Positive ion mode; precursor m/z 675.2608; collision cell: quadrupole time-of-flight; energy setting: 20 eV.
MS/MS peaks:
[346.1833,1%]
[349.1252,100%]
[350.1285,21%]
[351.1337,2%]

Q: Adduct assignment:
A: [2M+Na]+
Q: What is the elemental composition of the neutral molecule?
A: C15H17F3N4O
Q: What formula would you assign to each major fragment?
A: 349.1252 C15H17F3N4NaO+
